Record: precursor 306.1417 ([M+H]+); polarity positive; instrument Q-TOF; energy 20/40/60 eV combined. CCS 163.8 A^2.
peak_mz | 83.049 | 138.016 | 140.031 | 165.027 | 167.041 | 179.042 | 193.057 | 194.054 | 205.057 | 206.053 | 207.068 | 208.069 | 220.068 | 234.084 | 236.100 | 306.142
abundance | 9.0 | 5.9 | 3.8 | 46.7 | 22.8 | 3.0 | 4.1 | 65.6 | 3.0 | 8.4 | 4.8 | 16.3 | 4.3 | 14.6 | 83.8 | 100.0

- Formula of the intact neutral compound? C16H17F2N3O
- Identify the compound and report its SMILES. C1CC1N(CC1CCOC1)c1cnc2cc(F)c(F)cc2n1
- What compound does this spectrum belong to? N-cyclopropyl-6,7-difluoro-N-[(oxolan-3-yl)methyl]quinoxalin-2-amine
